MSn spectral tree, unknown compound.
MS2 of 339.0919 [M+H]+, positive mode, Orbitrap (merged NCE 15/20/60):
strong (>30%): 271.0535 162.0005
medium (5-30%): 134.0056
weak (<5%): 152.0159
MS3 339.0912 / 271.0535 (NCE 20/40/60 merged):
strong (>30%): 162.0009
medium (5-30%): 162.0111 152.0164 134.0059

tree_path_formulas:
C17H15N4O2S+, minus C3H4N2 gives C14H11N2O2S+
FORMULA	C17H14N4O2S
SMILES	O=C(NCC(c1ccco1)n1cccn1)c1ccc2ncsc2c1
